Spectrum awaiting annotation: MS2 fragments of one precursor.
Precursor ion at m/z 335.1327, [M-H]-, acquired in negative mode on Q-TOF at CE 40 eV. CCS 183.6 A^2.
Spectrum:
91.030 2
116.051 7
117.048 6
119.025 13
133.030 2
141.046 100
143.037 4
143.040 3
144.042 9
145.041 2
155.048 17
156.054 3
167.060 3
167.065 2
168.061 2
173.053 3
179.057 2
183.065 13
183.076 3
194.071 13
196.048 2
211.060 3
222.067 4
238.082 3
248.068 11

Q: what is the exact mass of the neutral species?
336.1398
m/z 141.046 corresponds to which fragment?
C9H5N2-
The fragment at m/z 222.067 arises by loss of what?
C3H9F2NO
Neutral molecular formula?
C16H18F2N4O2
Annotated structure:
CCOC1CN(C(=O)Nc2cnn(-c3ccccc3)c2C(F)F)C1
